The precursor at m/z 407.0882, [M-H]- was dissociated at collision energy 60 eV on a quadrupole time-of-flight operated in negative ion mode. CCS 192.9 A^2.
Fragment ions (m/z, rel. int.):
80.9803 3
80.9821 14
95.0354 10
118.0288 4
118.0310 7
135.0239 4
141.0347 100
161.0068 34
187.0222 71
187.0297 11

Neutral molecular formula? C22H17FN2O3S
Candidate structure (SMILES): C1Oc2ccccc2-c2sc(C(=O)N3CCNC(=O)C3c3ccccc3F)cc21
